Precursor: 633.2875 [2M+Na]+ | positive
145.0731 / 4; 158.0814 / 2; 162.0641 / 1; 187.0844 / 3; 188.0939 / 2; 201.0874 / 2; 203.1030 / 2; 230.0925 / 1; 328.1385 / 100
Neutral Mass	305.1488
Formula	C14H19N5O3
Fragments	328.1385 C14H19N5NaO3+, 187.0844 C9H12N2NaO+, 145.0731 C7H10N2Na+
Smiles	CCc1cc(C(=O)NC2COCC2Oc2cnn(C)c2)[nH]n1
Name	3-ethyl-N-[(3S,4S)-4-[(1-methyl-1H-pyrazol-4-yl)oxy]oxolan-3-yl]-1H-pyrazole-5-carboxamide
Instrument	Bruker timsTOF Pro 2
Collision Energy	60 eV
Ccs	245.2
